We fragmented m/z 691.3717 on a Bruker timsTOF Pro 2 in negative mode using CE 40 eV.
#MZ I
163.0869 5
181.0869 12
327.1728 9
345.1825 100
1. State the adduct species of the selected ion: [2M-H]-
2. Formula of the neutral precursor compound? C19H26N2O4
3. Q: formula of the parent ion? C38H51N4O8-
4. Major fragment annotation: 345.1825 C19H25N2O4-; 327.1728 C19H23N2O3-; 181.0869 C10H13O3-
5. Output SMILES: CC(=O)Nc1cc(NC(=O)CC2(C(=O)O)CCCCCC2)ccc1C
